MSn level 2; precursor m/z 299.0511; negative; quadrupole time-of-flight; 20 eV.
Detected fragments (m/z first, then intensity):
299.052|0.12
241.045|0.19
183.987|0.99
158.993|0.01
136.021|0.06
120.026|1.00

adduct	[M-H]-
formula	C12H13FN2O4S
smiles	S(=O)(=O)(c1ccc(F)cc1C#N)N(CCC)CC(=O)O
